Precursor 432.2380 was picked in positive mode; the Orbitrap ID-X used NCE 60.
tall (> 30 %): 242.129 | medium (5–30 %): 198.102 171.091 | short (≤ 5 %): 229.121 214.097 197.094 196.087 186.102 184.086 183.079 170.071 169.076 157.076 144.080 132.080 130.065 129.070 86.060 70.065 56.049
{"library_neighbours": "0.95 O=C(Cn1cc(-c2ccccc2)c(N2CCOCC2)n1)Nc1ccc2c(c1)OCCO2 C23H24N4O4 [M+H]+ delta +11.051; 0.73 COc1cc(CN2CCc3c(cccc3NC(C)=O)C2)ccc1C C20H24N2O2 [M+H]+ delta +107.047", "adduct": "[M+H]+", "formula": "C25H29N5O2", "precursor_ion": "C25H30N5O2+", "smiles": "c1cccc(N2CCN(C(=O)Cn3cc(-c4ccccc4)c(N4CCOCC4)n3)CC2)c1"}
